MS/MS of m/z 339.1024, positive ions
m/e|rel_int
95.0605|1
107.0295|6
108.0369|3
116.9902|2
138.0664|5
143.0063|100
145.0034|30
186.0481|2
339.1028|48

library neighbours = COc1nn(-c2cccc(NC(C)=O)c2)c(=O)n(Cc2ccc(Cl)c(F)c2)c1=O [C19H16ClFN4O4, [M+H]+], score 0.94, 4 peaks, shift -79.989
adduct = [M+H]+
candidate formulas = C15H16ClFN4O2 (+1.6 ppm), C12H22ClF3O3S (+6.2 ppm), C13H15ClF4N4 (+8.8 ppm); 93 CHNOPSFCl formulas within 10 ppm
formula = C15H16ClFN4O2
precursor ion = C15H17ClFN4O2+
smiles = CN(Cc1ccc(F)c(Cl)c1)C(=O)C1CCc2n[nH]c(=O)n2C1
instrument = Bruker timsTOF Pro 2
collision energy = stepped 20/40/60 eV
ccs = 174.8
